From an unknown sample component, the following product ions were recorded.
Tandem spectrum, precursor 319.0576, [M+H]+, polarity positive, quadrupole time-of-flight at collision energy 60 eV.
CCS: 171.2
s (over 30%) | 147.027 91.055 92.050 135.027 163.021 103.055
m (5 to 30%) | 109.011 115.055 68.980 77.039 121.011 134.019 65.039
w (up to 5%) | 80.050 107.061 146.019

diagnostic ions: 77.039 = phenyl
formula: C15H14N2O2S2
rdbe: 10
groups: sulfonamide, benzene ring, pyridine, thiophene
smiles: c1ccnc(CNS(=O)(=O)c2c(C)sc3ccccc23)c1
